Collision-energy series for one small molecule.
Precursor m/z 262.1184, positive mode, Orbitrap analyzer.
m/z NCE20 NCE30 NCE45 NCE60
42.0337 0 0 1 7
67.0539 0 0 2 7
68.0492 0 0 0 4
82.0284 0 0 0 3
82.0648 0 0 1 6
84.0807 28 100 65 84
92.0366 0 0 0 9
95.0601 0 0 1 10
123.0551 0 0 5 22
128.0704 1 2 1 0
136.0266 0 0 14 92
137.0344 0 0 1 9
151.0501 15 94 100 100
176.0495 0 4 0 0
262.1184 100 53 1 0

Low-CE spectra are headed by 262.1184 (C13H16N3O3+); high-CE spectra are headed by 151.0501 (C7H7N2O2+).
{"adduct": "[M+H]+", "formula": "C13H15N3O3", "smiles": "COc1ncccc1N1C(=O)N2CCCC2(C)C1=O"}
